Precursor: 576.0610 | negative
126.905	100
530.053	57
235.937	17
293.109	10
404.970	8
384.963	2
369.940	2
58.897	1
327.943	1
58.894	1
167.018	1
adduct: [M+HCOO]-
formula: C21H21F3IN3O2
class: Benzenoids > Benzene and substituted derivatives > Benzoic acids and derivatives
smiles: c1cc(F)c(F)c(Nc2ccc(I)cc2F)c1C(=O)N1CC(O)(C2CCCCN2)C1
name: Cobimetinib
instrument: Orbitrap ID-X
collision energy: merged NCE 15/20/60
